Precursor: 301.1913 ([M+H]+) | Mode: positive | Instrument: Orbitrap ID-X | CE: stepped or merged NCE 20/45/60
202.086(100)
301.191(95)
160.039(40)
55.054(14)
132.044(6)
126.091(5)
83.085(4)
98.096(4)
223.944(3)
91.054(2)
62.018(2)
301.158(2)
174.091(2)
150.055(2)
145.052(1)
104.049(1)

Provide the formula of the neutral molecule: C18H24N2O2
Which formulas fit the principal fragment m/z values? 202.086 C12H12NO2+, 160.039 C9H6NO2+, 55.054 C4H7+
What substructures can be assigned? amide, lactam, benzene ring
Compound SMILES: CCCN1C(=O)Cc2cc(C(=O)N3CCCCCC3)ccc21
Annotated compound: 5-(AZEPANE-1-CARBONYL)-1-PROPYL-2,3-DIHYDRO-1H-INDOL-2-ONE
